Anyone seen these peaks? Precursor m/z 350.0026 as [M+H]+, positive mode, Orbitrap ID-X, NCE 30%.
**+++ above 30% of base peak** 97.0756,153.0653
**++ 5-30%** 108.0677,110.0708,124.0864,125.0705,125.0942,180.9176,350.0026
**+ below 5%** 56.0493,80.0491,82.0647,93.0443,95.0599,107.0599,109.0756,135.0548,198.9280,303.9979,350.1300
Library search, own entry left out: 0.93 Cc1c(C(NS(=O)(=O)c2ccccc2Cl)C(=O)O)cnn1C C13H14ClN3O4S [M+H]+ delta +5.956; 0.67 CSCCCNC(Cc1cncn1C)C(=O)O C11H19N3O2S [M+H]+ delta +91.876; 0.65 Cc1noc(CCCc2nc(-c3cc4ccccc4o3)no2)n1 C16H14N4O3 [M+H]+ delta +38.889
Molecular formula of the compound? C11H12ClN3O4S2
Tentative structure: Clc1ccc(S(=O)(=O)NC(C(=O)O)c2cnn(C)c2C)s1
Library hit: 2-(5-chlorothiophene-2-sulfonamido)-2-(1,5-dimethyl-1H-pyrazol-4-yl)acetic acid
